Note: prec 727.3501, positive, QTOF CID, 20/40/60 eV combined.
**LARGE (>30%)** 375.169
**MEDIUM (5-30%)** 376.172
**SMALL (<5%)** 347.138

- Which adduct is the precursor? [2M+Na]+
- State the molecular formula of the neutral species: C21H24N2O3
- Peak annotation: 375.169 C21H24N2NaO3+
- Predicted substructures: amide, benzene ring
- Structure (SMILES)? CCOc1ccc(NC(=O)CNC(=O)c2ccc(C3CCC3)cc2)cc1
